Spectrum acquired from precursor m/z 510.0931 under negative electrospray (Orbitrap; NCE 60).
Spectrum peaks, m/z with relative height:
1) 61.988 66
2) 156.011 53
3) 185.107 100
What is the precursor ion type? [M+Cl]-
Monoisotopic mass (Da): 475.1236
What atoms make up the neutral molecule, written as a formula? C22H25N3O5S2
Unsaturation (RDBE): 12
Identify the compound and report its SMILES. CC(=O)Nc1ccc(S(=O)(=O)C2CS(=O)(=O)CC2NCCc2c[nH]c3ccccc23)cc1
